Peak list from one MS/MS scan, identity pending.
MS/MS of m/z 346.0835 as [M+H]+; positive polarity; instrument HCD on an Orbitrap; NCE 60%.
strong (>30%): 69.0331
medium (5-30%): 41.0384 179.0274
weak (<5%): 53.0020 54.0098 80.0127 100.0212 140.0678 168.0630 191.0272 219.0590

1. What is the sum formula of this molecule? C14H14F3N3O2S
2. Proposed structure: CC(Cn1nc(-c2cccs2)ccc1=O)C(=O)NCC(F)(F)F
